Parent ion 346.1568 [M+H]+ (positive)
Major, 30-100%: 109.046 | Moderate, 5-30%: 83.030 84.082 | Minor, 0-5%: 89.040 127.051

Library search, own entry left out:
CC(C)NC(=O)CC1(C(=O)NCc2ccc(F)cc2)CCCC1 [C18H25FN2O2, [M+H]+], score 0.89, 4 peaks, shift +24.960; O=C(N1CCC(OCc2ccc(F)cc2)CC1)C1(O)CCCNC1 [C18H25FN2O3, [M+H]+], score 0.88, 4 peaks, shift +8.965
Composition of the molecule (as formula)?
C18H20FN3O3
Top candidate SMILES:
O=C(Cc1ccc(F)cc1)N1CCC(n2ncc(C(=O)O)c2C)CC1
MS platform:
Bruker timsTOF Pro 2
CE:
60 eV
CCS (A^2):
182.1
